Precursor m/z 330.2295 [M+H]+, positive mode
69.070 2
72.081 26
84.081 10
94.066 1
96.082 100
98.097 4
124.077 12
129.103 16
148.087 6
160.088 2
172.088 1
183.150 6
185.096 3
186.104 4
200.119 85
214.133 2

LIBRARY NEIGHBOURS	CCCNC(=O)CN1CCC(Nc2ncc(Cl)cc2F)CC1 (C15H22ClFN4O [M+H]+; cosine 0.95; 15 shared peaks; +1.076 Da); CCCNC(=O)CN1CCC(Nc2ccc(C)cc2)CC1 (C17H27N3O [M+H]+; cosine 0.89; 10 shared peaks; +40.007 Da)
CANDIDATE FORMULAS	C18H27N5O (+2.0 ppm), C18H35NS2 (+3.4 ppm), C17H31NO5 (+6.1 ppm), C15H31N5OS (-8.2 ppm); 10 CHNOPSFCl formulas within 10 ppm
FORMULA	C18H27N5O
PRECURSOR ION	C18H28N5O+
FRAGMENTS	200.119 C12H14N3+, 129.103 C6H13N2O+, 124.077 C7H10NO+, 96.082 C6H10N+, 72.081 C4H10N+
SMILES	CCCNC(=O)CN1CCC(Nc2nc(C)cc(C)c2C#N)CC1
INSTRUMENT	Bruker timsTOF Pro 2
COLLISION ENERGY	40 eV
CCS	187.9
